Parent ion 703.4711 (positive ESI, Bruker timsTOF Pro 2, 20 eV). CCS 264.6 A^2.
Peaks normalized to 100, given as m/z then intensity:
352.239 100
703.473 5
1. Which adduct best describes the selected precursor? [2M+H]+
2. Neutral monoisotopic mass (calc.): 351.2311
3. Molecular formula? C22H29N3O
